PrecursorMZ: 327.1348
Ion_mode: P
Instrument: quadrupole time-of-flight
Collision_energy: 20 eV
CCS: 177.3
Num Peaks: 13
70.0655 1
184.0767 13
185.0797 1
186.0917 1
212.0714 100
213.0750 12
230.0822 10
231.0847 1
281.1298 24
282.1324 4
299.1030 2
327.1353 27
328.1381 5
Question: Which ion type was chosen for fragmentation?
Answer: [M+H]+
Question: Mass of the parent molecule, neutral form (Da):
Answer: 326.1267
Question: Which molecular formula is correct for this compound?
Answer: C18H18N2O4
Question: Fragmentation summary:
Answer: 281.1298 C17H17N2O2+, 212.0714 C13H10NO2+, 184.0767 C12H10NO+
Question: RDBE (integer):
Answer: 11
Question: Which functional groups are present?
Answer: carboxylic acid; amide; benzene ring; pyrrolidine
Question: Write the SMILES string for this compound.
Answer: O=C(O)C1CCCN1C(=O)c1nc(-c2ccccc2)oc1C1CC1
